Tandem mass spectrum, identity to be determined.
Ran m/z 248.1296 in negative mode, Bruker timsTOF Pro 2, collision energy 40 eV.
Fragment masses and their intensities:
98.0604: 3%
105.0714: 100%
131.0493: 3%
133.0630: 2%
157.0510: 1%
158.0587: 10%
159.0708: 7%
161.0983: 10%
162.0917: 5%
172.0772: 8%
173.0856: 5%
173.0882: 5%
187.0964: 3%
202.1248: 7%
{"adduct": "[M-H]-", "formula": "C14H19NO3", "smiles": "CCc1ccc(C(=O)N(C)C(CC)C(=O)O)cc1"}
